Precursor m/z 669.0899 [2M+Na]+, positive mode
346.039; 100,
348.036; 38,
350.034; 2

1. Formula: C14H14ClN3O2S
2. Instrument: Bruker timsTOF Pro 2
3. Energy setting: 20/40/60 eV combined
4. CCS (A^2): 262.5
